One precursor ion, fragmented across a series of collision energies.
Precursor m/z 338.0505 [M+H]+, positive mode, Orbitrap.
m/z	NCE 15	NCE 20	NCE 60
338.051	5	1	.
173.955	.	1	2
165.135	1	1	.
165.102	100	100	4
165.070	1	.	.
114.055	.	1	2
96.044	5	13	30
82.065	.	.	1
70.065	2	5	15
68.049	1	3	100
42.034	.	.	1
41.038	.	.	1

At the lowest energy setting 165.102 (C9H13N2O+) is the base peak; at the highest, 68.049 (C4H6N+) is.
- What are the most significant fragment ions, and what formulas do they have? 165.102 C9H13N2O+; 96.044 C5H6NO+; 70.065 C4H8N+; 68.049 C4H6N+
- Elemental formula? C14H16BrN3O2
- Best-matching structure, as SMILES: Cc1nc(CN2CCC(Oc3ccncc3Br)C2)co1
- Identified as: 3-bromo-4-({1-[(2-methyl-1,3-oxazol-4-yl)methyl]pyrrolidin-3-yl}oxy)pyridine
